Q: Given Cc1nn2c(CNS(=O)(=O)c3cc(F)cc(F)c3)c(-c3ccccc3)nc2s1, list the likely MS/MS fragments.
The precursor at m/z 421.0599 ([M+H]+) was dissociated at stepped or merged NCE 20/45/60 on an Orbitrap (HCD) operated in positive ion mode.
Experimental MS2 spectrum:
146.060 <8>  187.032 <44>  202.043 <48>  203.051 <6>  215.112 <6>
216.059 <22>  228.059 <82>  421.060 <100>
